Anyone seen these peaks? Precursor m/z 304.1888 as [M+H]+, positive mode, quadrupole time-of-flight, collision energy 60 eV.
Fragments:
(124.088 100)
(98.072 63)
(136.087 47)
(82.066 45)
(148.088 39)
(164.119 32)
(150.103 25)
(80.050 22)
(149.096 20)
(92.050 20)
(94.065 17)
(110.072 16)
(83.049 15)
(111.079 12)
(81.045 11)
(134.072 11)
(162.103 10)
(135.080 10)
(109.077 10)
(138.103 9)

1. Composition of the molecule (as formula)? C14H21N7O
2. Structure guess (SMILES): CCc1nc(C2CCN(C(=O)c3cnnn3CC)CC2)n[nH]1
3. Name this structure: 1-(1-ethyl-1H-1,2,3-triazole-5-carbonyl)-4-(5-ethyl-1H-1,2,4-triazol-3-yl)piperidine
